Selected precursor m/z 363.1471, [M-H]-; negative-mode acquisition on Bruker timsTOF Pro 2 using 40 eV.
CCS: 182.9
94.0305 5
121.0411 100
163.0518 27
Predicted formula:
C20H20N4O3
Name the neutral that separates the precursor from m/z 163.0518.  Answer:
C12H12N2O
Output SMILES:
CCN(Cc1ccc2[nH]ccc2c1)C(=O)Nc1ccc2c(c1)NC(=O)CO2
